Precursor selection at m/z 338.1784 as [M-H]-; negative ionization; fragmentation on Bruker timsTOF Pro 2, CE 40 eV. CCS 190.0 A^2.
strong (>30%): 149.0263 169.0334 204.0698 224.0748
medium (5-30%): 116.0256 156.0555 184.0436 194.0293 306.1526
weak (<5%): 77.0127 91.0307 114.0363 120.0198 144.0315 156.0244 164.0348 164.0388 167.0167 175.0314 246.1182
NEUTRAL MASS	339.1871
FORMULA	C16H23F2N5O
FRAGMENTS	224.0748 C9H8F2N5-; 169.0334 C6H3F2N4-; 149.0263 C6H2FN4-
RDBE	7
SMILES	CCC1(CC)C(Nc2ccc3nnc(C(F)F)n3n2)C(C)C1OC
